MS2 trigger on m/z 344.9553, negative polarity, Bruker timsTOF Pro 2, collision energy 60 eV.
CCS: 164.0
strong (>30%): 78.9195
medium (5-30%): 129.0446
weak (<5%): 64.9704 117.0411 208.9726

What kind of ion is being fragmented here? [M-H]-. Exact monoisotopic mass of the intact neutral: 345.9623. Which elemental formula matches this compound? C11H11BrN2O4S. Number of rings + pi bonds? 7. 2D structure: CN(CCC(=O)O)S(=O)(=O)c1ccc(C#N)c(Br)c1. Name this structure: 3-(N-methyl-3-bromo-4-cyanobenzenesulfonamido)propanoic acid.
